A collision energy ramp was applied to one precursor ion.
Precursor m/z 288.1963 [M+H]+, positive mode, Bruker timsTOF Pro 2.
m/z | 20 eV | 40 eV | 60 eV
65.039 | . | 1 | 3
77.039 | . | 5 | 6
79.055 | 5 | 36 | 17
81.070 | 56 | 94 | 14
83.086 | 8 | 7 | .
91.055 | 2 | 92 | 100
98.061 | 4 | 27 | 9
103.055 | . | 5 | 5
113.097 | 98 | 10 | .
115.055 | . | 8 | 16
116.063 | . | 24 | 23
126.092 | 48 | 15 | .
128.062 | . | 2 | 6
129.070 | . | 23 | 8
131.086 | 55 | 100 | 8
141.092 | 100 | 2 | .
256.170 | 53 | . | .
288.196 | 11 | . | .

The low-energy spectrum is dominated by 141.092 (C8H13O2+), the high-energy spectrum by 91.055 (C7H7+).
{"fragments": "256.170 C17H22NO+, 141.092 C8H13O2+, 131.086 C10H11+, 129.070 C10H9+, 126.092 C7H12NO+, 116.063 C9H8+, 115.055 C9H7+, 113.097 C7H13O+", "formula": "C18H25NO2", "smiles": "COCCC1(C(=O)NCC2CC2c2ccccc2)CCC1"}
